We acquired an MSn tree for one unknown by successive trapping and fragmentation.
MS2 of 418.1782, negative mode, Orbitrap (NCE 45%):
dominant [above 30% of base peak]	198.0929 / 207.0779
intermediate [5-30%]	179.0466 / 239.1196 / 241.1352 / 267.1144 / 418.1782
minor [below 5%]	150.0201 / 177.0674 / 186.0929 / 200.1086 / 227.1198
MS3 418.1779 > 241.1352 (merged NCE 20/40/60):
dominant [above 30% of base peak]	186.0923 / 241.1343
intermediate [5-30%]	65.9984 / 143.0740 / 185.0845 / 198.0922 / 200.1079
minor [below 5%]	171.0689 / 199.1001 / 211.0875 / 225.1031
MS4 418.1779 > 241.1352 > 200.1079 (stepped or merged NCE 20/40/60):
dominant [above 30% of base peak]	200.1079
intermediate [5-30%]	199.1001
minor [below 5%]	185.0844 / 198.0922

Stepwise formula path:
C24H24N3O4- -(C9H7NO3)-> C15H17N2O- -(C2H3N)-> C13H14NO-
{"adduct": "[M-H]-", "formula": "C24H25N3O4", "smiles": "Cc1cc(C)c2[nH]c3c(c(=O)c2c1)CN(CC(=O)Nc1ccc2c(c1)OCCO2)CC3"}
